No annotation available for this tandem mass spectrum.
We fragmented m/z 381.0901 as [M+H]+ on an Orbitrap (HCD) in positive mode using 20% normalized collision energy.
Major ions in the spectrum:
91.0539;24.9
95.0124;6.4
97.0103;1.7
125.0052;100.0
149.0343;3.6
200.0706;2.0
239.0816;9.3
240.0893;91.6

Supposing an [M+H]+ ion, M works out to 381.0901 - 1.0073 = 380.0828 Da.
Taking C20H16N2O4S from the 89 candidates at 5 ppm (-0.7 ppm error, RDBE 14).
Fragment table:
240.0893 C14H12N2O2+, loss of C6H5O2S
239.0816 C14H11N2O2+, loss of C6H6O2S
149.0343 C7H5N2O2+, loss of C13H12O2S
125.0052 C6H5OS+, loss of C14H12N2O3
91.0539 C7H7+, loss of C13H10N2O4S; benzyl/tropylium
Fragment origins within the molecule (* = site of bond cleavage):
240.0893 *c1nc(-c2ccco2)oc1NCc1ccccc1
239.0816 *c1nc(-c2ccco2)oc1NCc1ccccc1
149.0343 *Nc1oc(-c2ccco2)nc1*
91.0539 *Cc1ccccc1
This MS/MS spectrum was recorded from S(=O)(=O)(c1ccccc1)c1nc(-c2ccco2)oc1NCc1ccccc1, which has the formula C20H16N2O4S.
